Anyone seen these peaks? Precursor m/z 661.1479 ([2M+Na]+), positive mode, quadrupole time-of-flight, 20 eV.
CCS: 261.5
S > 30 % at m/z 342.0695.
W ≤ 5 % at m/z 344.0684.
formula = C15H14FN3O2S
